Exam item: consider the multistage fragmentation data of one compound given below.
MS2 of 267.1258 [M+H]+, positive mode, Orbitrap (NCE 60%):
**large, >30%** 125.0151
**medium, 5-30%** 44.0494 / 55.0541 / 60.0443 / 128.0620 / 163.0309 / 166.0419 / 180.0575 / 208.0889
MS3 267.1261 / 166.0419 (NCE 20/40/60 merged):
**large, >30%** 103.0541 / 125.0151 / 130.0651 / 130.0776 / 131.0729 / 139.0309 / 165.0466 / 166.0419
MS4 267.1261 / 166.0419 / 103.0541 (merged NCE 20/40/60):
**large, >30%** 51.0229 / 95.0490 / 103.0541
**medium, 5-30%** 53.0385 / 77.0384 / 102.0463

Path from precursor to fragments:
C14H20ClN2O+, minus C5H11NO gives C9H9ClN+, minus CH2ClN gives C8H7+
- What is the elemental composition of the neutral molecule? C14H19ClN2O
- Report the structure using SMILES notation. CC(=O)NC1CCNC(Cc2ccc(Cl)cc2)C1
